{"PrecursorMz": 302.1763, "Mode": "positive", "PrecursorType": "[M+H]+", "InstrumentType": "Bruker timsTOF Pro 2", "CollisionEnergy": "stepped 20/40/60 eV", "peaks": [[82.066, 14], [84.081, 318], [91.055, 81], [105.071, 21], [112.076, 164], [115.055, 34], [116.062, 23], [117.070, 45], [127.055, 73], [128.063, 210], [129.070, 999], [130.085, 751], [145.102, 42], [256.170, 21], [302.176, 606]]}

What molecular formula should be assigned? C18H23NO3
Structure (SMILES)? CC1(C(=O)O)CCN(C(=O)CC2CCc3ccccc3C2)C1
Name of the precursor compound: 3-methyl-1-[2-(1,2,3,4-tetrahydronaphthalen-2-yl)acetyl]pyrrolidine-3-carboxylic acid
